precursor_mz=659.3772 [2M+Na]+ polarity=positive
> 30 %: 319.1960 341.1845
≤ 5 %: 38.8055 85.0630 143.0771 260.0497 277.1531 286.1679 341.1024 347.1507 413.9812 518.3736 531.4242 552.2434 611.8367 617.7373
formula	C18H26N2O3
name	(2S,4S)-4-methyl-6-oxo-N-[2-(3-propoxyphenyl)ethyl]piperidine-2-carboxamide
smiles	CCCOc1cccc(CCNC(=O)C2CC(C)CC(=O)N2)c1
instrument	Bruker timsTOF Pro 2
collision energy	40 eV
ccs	293.4
